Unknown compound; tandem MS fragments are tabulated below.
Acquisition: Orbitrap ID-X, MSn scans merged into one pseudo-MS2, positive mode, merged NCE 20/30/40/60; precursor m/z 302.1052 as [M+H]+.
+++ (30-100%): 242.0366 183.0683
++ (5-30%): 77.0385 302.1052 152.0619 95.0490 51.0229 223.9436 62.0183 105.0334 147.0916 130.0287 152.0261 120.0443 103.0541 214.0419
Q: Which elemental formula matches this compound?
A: C16H16ClN3O
Q: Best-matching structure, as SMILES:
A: CN1C(=O)c2ccccc2NC(c2ccccc2Cl)N1C
